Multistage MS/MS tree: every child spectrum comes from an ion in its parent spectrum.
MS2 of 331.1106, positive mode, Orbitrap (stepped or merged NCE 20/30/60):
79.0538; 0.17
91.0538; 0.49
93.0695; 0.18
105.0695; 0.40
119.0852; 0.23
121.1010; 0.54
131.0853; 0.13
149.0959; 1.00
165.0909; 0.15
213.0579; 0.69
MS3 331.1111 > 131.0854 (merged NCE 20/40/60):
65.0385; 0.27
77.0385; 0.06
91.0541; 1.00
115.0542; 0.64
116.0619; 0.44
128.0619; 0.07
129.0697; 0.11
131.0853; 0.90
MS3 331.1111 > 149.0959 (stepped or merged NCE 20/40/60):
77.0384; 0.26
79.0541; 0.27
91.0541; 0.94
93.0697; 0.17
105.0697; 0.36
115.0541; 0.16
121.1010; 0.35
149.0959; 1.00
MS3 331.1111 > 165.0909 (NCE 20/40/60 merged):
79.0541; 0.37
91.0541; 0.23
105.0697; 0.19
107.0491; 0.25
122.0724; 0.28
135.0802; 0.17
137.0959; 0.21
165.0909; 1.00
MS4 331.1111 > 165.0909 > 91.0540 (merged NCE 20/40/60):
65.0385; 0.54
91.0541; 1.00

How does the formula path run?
C17H19N2O3S+ -(C7H8N2O3S)-> C10H11+
C17H19N2O3S+ -(C7H6N2O2S)-> C10H13O+
Identify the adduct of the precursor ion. [M+H]+. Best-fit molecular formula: C17H18N2O3S. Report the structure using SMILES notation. COc1c(C)cc(S(=O)(=O)n2cnc3ccccc32)c(C)c1C.
